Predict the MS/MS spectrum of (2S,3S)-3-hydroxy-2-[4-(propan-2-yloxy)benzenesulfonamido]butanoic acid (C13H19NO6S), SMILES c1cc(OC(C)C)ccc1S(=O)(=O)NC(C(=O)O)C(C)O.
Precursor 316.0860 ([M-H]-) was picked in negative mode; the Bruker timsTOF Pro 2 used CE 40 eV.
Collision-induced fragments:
dominant [above 30% of base peak]: 199.044 [C9H11O3S-], 155.989 [C6H4O3S-], 135.082 [C9H11O-], 108.022, 92.027 [C6H4O-]. intermediate [5-30%]: 63.963 [O2S-]. minor [below 5%]: 214.054 [C9H12NO3S-], 170.999 [C6H5NO3S-], 93.036 [C6H5O-], 72.009 [C2H2NO2-].
